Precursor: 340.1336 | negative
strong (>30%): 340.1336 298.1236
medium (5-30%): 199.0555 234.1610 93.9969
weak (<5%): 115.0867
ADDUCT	[M-H]-
FORMULA	C15H23N3O4S
FRAGMENTS	298.1236 C13H20N3O3S-; 199.0555 C8H11N2O2S-; 115.0867 C5H11N2O-; 93.9969 CH4NO2S-
SMILES	CNS(=O)(=O)c1cccc(CNC(=O)C(NC(C)=O)C(C)C)c1
INSTRUMENT	Bruker timsTOF Pro 2
COLLISION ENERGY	stepped 20/40/60 eV
CCS	175.3
